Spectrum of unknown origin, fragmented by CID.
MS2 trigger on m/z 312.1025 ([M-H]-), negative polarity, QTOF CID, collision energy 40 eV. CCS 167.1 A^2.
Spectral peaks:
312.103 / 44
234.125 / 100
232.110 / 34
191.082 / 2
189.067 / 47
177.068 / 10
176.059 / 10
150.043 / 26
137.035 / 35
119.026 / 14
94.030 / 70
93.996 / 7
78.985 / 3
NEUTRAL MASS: 313.1096
FRAGMENTS: 234.125 C12H16N3O2-, 189.067 C10H9N2O2-, 94.030 C5H4NO-
FORMULA: C13H19N3O4S
RDBE: 6
SMILES: CS(=O)(=O)N1CCC(CNC(=O)c2cccnc2O)CC1
NAME: 2-hydroxy-N-[(1-methanesulfonylpiperidin-4-yl)methyl]pyridine-3-carboxamide
